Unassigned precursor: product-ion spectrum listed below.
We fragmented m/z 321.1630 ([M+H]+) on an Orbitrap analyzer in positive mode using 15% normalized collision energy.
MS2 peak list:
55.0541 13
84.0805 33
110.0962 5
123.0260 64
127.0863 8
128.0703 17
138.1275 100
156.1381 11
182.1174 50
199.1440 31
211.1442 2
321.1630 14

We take [M+H]+, so the intact neutral weighs 321.1630 - 1.0073 = 320.1557 Da.
Within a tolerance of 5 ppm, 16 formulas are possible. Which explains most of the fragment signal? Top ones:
C17H24N2O2S -0.4 ppm, 100%
C10H24N8S2 -2.5 ppm, 89%
C14H25FN2O3S -4.0 ppm, 100%
C10H21FN8OS +4.4 ppm, 95%
Equal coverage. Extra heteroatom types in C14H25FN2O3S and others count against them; C17H24N2O2S stands (-0.4 ppm, RDBE 7).
Assign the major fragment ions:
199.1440 C10H19N2O2+, loss of C7H6S
182.1174 C10H16NO2+, loss of C7H9NS
138.1275 C9H16N+, loss of C8H9NO2S
123.0260 C7H7S+, loss of C10H18N2O2
84.0805 C5H10N+, loss of C12H15NO2S; tetrahydropyridinium (piperidine type)
Top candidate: rac-4-cyclobutoxy-N-[(1R,2S)-2-(thiophen-3-yl)cyclopropyl]piperidine-1-carboxamide, C17H24N2O2S, SMILES O=C(NC1CC1c1ccsc1)N1CCC(OC2CCC2)CC1
